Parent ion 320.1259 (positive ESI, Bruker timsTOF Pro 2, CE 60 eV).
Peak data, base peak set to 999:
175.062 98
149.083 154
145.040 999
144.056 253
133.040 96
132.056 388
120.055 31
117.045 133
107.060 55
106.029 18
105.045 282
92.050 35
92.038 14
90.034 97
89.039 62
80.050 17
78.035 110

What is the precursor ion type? [M+H]+
State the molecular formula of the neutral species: C16H13N7O
Substructures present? amide; benzene ring; pyridine; pyrazole
Inferred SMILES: O=C(NCc1ccc(-n2cncn2)nc1)c1n[nH]c2ccccc12
